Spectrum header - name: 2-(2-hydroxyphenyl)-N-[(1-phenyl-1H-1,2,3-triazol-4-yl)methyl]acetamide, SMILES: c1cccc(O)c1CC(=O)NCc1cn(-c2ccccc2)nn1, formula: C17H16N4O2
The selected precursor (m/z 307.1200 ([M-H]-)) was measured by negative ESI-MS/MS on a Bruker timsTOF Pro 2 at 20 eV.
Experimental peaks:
**big peaks** 307.1209 [C17H15N4O2-] 150.0559 [C8H8NO2-] 145.0769
**mid-size peaks** 236.1085 186.0564 133.0296 [C8H5O2-] 132.0451 [C8H6NO-] 116.0499 [C8H6N-] 107.0503 [C7H7O-]
**small peaks** 162.0561 [C9H8NO2-] 143.0611 [C9H7N2-] 134.0603 [C8H8NO-] 92.0507
